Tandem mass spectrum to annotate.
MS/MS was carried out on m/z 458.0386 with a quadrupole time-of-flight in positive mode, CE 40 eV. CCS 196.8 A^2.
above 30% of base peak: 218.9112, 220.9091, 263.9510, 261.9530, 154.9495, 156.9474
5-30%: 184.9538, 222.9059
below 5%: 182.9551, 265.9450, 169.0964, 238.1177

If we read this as [M+H]+, the neutral should be 458.0386 - 1.0073 = 457.0313 Da.
Allowing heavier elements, C17H20BrN3O5S fits at +1.4 ppm (RDBE 9).
Explaining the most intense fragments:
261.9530 C8H9BrNO2S+, loss of C9H12N2O3
218.9112 C6H4BrO2S+, loss of C11H17N3O3
154.9495 C6H4Br+, loss of C11H17N3O5S
Each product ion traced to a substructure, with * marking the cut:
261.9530 *CN(C)S(=O)(=O)c1ccc(Br)cc1
218.9112 *S(=O)(=O)c1ccc(Br)cc1
154.9495 *c1ccc(Br)cc1
Candidate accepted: CN(CC(=O)N1CC2(C)C(=O)NC(=O)C2(C)C1)S(=O)(=O)c1ccc(Br)cc1, C17H20BrN3O5S.
